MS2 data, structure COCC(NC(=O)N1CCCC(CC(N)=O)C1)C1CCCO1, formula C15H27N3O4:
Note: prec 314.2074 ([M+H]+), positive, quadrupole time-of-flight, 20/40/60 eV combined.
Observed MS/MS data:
M/Z|intensity
79.055|66
80.051|38
81.070|114
82.068|29
83.050|51
83.086|28
84.081|83
96.081|30
97.066|23
108.081|63
109.065|65
124.076|118
126.092|999
143.118|576
146.118|40
152.071|34
169.097|206
282.182|501
314.208|730
Collision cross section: 170.8
